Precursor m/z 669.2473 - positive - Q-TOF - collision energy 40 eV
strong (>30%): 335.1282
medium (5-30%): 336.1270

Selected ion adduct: [2M+H]+. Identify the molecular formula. C16H19ClN4O2.
